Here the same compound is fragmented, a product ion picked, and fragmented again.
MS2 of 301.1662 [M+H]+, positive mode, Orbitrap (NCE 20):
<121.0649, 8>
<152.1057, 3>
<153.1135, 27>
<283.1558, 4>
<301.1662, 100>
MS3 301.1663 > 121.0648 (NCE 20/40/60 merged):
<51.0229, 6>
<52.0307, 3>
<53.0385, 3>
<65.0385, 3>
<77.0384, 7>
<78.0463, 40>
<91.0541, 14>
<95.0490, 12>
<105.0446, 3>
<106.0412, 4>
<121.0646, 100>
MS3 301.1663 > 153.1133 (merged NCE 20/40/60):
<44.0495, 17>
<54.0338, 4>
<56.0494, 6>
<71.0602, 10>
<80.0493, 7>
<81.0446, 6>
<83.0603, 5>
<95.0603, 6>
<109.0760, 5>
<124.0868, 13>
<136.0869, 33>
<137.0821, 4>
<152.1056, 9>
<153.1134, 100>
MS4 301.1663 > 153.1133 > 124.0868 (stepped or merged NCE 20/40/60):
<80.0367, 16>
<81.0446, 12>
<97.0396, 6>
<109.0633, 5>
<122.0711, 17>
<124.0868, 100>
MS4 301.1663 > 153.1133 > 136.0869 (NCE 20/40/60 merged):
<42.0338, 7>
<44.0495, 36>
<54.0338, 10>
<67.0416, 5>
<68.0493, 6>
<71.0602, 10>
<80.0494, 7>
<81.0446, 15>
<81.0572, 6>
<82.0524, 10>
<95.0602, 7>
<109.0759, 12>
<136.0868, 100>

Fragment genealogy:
C16H21N4O2+ -(C8H12N4O)-> C8H9O+
C16H21N4O2+ -(C9H8O2)-> C7H13N4+ -(CH3N)-> C6H10N3+
C16H21N4O2+ -(C9H8O2)-> C7H13N4+ -(H3N)-> C7H10N3+
Question: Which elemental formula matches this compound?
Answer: C16H20N4O2
Question: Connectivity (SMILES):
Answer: COc1ccc(CC(=O)NCc2ccnc(N(C)C)n2)cc1
